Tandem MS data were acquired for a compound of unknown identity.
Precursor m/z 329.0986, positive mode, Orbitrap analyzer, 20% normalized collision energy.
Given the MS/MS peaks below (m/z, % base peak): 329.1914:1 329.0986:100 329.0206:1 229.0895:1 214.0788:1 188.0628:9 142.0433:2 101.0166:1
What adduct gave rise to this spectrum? [M+H]+
Formula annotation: C12H14F2N6OS
Q: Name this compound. 6-(difluoromethyl)-2-[4-(3-methyl-1,2,4-thiadiazol-5-yl)piperazin-1-yl]-3,4-dihydropyrimidin-4-one
Inferred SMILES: Cc1nsc(N2CCN(c3nc(C(F)F)cc(=O)[nH]3)CC2)n1
